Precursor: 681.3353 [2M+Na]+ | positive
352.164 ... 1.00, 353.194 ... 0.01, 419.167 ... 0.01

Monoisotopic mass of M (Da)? 329.1739. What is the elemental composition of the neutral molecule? C18H23N3O3. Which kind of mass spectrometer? Bruker timsTOF Pro 2. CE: 20 eV. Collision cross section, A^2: 260.1.
